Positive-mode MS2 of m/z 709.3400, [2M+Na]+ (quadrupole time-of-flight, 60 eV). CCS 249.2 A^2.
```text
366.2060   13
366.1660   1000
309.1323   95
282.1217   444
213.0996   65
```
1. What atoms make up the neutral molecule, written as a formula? C16H21N7O2
2. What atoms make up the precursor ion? C32H42N14NaO4+
3. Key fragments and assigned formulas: 366.1660 C16H21N7NaO2+; 282.1217 C14H17N3NaO2+; 213.0996 C11H14N2NaO+
4. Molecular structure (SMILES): CC(NC(=O)N1CC2CC(C1)c1cccc(=O)n1C2)c1nnnn1C
